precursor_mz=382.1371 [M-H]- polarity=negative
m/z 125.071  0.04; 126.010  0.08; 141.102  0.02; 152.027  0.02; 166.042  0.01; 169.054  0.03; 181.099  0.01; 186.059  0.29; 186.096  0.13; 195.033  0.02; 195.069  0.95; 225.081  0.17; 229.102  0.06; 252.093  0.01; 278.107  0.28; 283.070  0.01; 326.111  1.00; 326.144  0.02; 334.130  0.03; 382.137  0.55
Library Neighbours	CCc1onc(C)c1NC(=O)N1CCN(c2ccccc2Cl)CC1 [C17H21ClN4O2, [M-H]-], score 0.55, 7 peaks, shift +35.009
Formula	C18H26ClN3O2S
Smiles	CCC(=O)NC(CCSC)C(=O)N1CCN(c2cccc(Cl)c2)CC1
Instrument	Bruker timsTOF Pro 2
Collision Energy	stepped 20/40/60 eV
Ccs	197.5
